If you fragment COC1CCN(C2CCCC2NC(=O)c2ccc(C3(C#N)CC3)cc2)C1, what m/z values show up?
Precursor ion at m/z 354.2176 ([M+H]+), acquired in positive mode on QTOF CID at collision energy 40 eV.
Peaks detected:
+++ [over 30%]: 253.134 [C16H17N2O+]	187.087 [C11H11N2O+]	170.061 [C11H8NO+] | ++ [5 to 30%]: 144.081 [C10H10N+]	117.070 [C9H9+]
